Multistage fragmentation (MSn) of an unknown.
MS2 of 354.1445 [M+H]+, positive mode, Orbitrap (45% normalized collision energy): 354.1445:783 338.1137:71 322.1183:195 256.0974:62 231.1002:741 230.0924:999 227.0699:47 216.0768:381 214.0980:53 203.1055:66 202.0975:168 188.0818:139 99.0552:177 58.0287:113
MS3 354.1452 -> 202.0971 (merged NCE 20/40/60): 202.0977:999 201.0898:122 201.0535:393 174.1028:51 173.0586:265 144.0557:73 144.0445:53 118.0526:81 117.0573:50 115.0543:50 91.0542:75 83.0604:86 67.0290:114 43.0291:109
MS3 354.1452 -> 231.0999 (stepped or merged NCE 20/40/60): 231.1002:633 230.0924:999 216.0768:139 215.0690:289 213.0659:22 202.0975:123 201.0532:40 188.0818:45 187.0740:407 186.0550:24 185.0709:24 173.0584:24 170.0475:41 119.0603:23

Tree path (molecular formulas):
C19H20N3O4+ -(C8H8O3)-> C11H12N3O+
C19H20N3O4+ -(C7H7O2)-> C12H13N3O2+
{"formula": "C19H19N3O4", "class": "Organoheterocyclic compounds > Diazines > Pyrimidines and pyrimidine derivatives", "smiles": "COc1cccc(Oc2c(C)nc(N)nc2-c2ccc(OC)cc2O)c1"}
